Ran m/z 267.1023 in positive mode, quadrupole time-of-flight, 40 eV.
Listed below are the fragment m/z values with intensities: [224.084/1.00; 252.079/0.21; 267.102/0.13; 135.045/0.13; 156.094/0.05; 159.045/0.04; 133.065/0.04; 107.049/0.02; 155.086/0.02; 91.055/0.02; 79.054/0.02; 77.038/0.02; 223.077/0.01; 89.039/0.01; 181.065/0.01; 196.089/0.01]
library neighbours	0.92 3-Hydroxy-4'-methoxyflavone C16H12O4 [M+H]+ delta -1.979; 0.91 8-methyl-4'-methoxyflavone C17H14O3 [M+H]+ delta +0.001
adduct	[M+H]+
formula	C17H14O3
fragments	252.079 C16H12O3+; 224.084 C15H12O2+; 159.045 C10H7O2+
groups	methoxy; benzene ring
smiles	COc1ccc(-c2cc(=O)c3cc(C)ccc3o2)cc1
